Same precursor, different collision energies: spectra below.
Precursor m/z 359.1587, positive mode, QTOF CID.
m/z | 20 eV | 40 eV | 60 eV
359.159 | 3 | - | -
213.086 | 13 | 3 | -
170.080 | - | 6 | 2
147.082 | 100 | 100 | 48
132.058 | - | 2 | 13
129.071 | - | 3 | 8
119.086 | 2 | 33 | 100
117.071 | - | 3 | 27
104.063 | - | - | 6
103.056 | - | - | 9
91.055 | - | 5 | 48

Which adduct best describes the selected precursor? [M+H]+. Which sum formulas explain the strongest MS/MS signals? 213.086 C7H12F3N2O2+, 117.071 C6H10FO+. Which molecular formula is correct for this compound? C17H21F3N2O3. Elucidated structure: Cc1cccc2c1OCCC2NC(=O)N1CCOC(C(F)(F)F)C1C. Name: 3-methyl-N-[(4R)-8-methyl-3,4-dihydro-2H-1-benzopyran-4-yl]-2-(trifluoromethyl)morpholine-4-carboxamide.
